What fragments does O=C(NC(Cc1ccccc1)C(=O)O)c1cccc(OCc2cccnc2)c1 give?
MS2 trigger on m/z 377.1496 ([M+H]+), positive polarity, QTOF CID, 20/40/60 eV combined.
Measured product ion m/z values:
377.1496 357
331.1444 90
230.0818 92
212.0713 999
184.0766 109
183.0689 26
167.0732 24
166.0660 24
156.0817 163
155.0737 28
154.0658 35
129.0705 28
120.0817 20
92.0501 234
CCS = 181.2
